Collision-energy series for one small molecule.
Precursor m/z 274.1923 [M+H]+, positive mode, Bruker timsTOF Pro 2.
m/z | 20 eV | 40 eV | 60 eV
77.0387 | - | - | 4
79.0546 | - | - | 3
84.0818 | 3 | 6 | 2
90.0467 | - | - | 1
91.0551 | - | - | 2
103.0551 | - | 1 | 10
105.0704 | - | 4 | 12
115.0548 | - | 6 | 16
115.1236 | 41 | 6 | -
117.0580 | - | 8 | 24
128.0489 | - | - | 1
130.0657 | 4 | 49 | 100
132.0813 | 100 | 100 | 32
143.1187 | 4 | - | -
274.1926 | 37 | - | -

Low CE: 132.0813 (C9H10N+) most intense. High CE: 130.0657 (C9H8N+) most intense.
Question: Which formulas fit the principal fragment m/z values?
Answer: 132.0813 C9H10N+, 130.0657 C9H8N+, 117.0580 C8H7N+, 115.1236 C6H15N2+, 115.0548 C9H7+, 105.0704 C8H9+
Question: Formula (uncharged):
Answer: C16H23N3O
Question: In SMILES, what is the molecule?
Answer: N1(C(=O)C2Cc3ccccc3CN2)CCC(CNC)C1
